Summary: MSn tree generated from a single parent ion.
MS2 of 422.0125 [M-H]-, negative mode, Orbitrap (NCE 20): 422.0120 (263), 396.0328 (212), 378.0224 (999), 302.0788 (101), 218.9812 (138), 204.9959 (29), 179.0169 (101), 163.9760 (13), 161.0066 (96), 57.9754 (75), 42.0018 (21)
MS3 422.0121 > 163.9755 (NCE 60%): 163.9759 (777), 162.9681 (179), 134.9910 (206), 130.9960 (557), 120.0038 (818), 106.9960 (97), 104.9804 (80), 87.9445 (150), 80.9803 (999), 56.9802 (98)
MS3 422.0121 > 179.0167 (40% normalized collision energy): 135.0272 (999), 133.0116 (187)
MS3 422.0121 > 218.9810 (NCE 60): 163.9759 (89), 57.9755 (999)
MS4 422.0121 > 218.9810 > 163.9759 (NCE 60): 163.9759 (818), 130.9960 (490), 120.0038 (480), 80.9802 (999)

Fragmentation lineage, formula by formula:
C19H11F3NO3S2- -(C11H7F3NO3)-> C8H4S2-
C19H11F3NO3S2- -(C10H4F3NOS)-> C9H7O2S-
- Formula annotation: C19H12F3NO3S2
- Title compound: CY-09
- Proposed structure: O=C(O)c1ccc(C=C2SC(=S)N(Cc3cccc(C(F)(F)F)c3)C2=O)cc1
